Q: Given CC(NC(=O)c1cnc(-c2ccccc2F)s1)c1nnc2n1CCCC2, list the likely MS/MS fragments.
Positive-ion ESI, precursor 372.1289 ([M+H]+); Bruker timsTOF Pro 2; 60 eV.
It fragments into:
82.040:12 83.047:6 96.056:7 108.056:20 109.064:13 122.071:3 124.087:45 134.041:3 150.103:31 151.001:3 178.013:100 180.008:4 180.028:5 206.007:10
Collision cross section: 193.8
